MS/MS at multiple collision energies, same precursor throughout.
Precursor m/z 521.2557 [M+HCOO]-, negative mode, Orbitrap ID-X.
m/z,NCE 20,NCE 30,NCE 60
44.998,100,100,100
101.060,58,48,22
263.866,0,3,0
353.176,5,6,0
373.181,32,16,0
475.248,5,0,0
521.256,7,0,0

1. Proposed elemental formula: C27H37FO6
2. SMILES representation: CCCCC(=O)OC1(C(=O)CO)C(C)CC2C3CCC4=CC(=O)C=CC4(C)C3(F)C(O)CC21C
3. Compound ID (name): Betamethasone valerate
